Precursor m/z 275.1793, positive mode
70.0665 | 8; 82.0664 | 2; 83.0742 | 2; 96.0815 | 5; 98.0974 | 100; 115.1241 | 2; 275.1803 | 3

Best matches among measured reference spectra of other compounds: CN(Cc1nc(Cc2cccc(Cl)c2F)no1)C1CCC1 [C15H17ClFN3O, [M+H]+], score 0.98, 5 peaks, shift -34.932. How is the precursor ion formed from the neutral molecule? [M+H]+. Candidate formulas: C21H22 (-0.5 ppm), C13H26N2O2S (+1.9 ppm), C15H27ClO2 (+7.5 ppm), C15H24F2O2 (-8.8 ppm); 9 CHNOPSFCl formulas within 10 ppm. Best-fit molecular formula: C13H26N2O2S. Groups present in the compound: tertiary amine, sulfonamide, piperidine. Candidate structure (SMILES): CN1CCC(NS(=O)(=O)CC2CCCCC2)CC1. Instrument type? Bruker timsTOF Pro 2. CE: 40 eV. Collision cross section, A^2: 167.5.
